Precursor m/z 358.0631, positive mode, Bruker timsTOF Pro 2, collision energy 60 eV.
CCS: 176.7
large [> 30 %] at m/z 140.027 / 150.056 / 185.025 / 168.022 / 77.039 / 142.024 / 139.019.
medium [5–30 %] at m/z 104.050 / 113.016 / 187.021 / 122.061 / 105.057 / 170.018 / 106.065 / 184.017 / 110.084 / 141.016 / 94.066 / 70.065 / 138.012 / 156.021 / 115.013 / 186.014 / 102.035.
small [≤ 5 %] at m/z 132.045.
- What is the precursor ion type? [M+H]+
- Mass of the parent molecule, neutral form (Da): 357.0550
- m/z 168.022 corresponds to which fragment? C6H6N3OS+
- Give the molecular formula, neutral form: C14H16ClN3O4S
- Identify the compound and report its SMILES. Cc1cc(Cl)c(C(=O)O)cc1NS(=O)(=O)c1c[nH]c(C(C)C)n1
